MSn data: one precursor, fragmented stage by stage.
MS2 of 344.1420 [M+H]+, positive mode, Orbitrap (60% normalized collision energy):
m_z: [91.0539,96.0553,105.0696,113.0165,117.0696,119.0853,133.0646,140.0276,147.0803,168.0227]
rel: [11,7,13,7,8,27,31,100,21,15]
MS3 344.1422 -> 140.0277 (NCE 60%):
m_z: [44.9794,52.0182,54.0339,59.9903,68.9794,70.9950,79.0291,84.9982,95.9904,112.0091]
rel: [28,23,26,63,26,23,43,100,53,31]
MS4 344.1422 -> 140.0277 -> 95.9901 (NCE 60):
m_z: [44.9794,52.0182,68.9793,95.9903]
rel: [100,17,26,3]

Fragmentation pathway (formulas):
C18H22N3O2S+ -(C13H16O2)-> C5H6N3S+ -(CH4N2)-> C4H2NS+
Q: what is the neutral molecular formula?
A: C18H21N3O2S
Q: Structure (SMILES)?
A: n1nc(NC(=O)C(C)C)ccc1SCC(=O)c1ccc(C)cc1C
